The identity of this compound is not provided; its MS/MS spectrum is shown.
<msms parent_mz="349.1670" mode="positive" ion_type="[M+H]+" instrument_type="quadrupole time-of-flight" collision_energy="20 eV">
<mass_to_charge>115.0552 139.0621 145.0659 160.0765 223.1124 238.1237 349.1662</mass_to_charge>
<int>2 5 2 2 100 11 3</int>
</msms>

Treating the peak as [M+H]+ leaves a neutral of 349.1670 - 1.0073 = 348.1597 Da.
formula_candidates=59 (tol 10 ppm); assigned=C20H20N4O2; error=+3.2 ppm; rdbe=13
Identify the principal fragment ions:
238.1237 C16H16NO+, loss of C4H5N3O
223.1124 C16H15O+, loss of C4H6N4O
139.0621 C5H7N4O+, loss of C15H14O
Substructures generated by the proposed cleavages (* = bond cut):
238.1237 *N1Cc2cc(OC)ccc2CC1c1ccccc1
223.1124 *Cc1cc(OC)ccc1CC(*)c1ccccc1
139.0621 *CN(*)C(=O)c1n[nH]nc1C
The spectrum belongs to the C20H20N4O2 compound c1cc(OC)cc2c1CC(c1ccccc1)N(C(=O)c1n[nH]nc1C)C2.
